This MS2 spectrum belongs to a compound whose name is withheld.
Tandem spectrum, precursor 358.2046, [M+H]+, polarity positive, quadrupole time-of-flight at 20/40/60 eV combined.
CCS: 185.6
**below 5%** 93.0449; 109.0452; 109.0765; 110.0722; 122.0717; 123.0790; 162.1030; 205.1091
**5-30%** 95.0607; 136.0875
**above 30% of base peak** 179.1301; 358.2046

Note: [M+H]+ assumed; M = 358.2046 - 1.0073 = 357.1973 Da.
How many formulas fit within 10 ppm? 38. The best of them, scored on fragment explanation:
C16H25F2N5O2 -0.9 ppm, 100%
C17H29FN3O2P -2.3 ppm, 100%
C19H24FN5O +2.3 ppm, 100%
C14H27N7O2S +7.4 ppm, 100%
On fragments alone C19H24FN5O and C16H25F2N5O2 are a draw. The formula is C19H24FN5O (+2.3 ppm, RDBE 10).
Explaining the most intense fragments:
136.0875 C7H10N3+, loss of C12H15FN2O
109.0765 C6H9N2+, loss of C13H16FN3O
109.0452 C7H6F+, loss of C12H19N5O; fluorobenzyl
95.0607 C5H7N2+, loss of C14H18FN3O
Structural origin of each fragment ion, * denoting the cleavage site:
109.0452 *Cc1ccccc1F
95.0607 *c1ccnc(C)n1
Result: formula C19H24FN5O, SMILES C1CN(c2ccnc(C)n2)CCN1C(=O)NC(C)Cc1ccccc1F
